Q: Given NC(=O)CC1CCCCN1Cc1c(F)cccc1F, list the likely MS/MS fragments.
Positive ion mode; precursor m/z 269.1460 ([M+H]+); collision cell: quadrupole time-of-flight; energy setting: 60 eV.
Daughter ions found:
77.0391; 2 | 101.0203; 7 | 107.0298; 6 | 127.0361; 100
Collision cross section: 153.2
